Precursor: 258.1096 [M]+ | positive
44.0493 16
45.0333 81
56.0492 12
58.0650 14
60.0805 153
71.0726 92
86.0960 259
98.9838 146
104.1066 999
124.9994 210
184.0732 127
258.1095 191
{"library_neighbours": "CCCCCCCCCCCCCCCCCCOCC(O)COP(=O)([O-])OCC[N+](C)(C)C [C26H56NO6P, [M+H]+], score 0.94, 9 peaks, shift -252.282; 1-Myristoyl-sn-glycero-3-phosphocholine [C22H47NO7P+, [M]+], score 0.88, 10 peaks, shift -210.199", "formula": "C8H21NO6P+", "fragments": "124.9994 C2H6O4P+; 104.1066 C5H14NO+; 86.0960 C5H12N+", "class": "Glycerophosphocholines", "np_class": "Fatty acids / Glycerophospholipids", "name": "Choline Alfoscerate", "smiles": "C[N+](C)(C)CCOP(=O)(O)OCC(O)CO", "instrument": "Orbitrap ID-X", "collision_energy": "stepped or merged NCE 20/30/60"}
